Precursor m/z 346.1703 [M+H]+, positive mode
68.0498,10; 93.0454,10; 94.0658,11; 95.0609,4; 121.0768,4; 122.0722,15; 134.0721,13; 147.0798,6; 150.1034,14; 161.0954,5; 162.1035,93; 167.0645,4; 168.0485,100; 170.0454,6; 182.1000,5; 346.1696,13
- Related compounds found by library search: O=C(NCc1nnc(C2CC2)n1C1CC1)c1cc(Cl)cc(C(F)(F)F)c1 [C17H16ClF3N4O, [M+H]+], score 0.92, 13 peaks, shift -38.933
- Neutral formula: C17H23N5OS
- Which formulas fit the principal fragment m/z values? 168.0485 C8H10NOS+, 162.1035 C9H12N3+, 122.0722 C6H8N3+
- Which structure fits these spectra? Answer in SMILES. CC(C)(C)c1nc(C(=O)NCc2nnc(C3CC3)n2C2CC2)cs1
- Instrument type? Bruker timsTOF Pro 2
- CE: 40 eV
- Collision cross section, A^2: 190.9
